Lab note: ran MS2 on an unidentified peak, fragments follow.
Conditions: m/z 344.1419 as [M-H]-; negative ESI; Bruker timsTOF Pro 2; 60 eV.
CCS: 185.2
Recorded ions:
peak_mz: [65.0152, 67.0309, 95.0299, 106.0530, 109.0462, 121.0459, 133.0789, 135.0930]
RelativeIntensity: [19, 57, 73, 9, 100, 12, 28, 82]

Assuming [M-H]-, what neutral mass results? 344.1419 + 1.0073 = 345.1492 Da.
Taking C18H20FN3O3 from the 57 candidates at 10 ppm (+0.9 ppm error, RDBE 10).
Candidate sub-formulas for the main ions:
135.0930 C8H11N2-, loss of C10H8FNO3
121.0459 C8H6F-, loss of C10H13N3O3
109.0462 C7H6F-, loss of C11H13N3O3
95.0299 C6H4F-, loss of C12H15N3O3
Fragment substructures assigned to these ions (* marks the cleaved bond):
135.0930 *c1ccn(C2CCCC2)n1
121.0459 *C(*)Cc1ccc(F)cc1
109.0462 *Cc1ccc(F)cc1
95.0299 *c1ccc(F)cc1
Spectrum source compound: O=C(NC(Cc1ccc(F)cc1)C(=O)O)c1ccn(C2CCCC2)n1, C18H20FN3O3.
